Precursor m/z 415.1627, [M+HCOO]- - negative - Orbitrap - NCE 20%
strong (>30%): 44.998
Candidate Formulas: C19H22N4O4 (+1.1 ppm), C17H24F2N4OS (+1.6 ppm), C15H29F2N2O2PS (-2.8 ppm), C15H26F3N2O3P (+3.2 ppm), C13H23N8O3P (+3.8 ppm); 35 CHNOPSFCl formulas within 5 ppm
Formula: C19H22N4O4
Smiles: COc1ccc2c(=O)n(CC(=O)N3CCN(C(=O)C4CC4)CC3)cnc2c1
Name: 3-[2-(4-cyclopropanecarbonylpiperazin-1-yl)-2-oxoethyl]-7-methoxy-3,4-dihydroquinazolin-4-one
